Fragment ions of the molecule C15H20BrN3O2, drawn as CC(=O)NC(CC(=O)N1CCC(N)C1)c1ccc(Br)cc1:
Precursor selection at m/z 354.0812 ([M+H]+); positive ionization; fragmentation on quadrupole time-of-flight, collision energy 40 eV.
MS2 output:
abundant [over 30%]:
113.0716 [C5H9N2O+] 183.9764 [C7H7BrN+] 208.9604 [C9H6BrO+]
less abundant [5 to 30%]:
70.0662 [C4H8N+] 85.0405 [C3H5N2O+] 87.0923 [C4H11N2+] 129.1030 [C6H13N2O+] 180.9656 [C8H6Br+] 225.9872 [C9H9BrNO+]
low abundance [up to 5%]:
102.0480 130.0418 156.9649 [C6H6Br+] 295.0452 [C13H16BrN2O+]
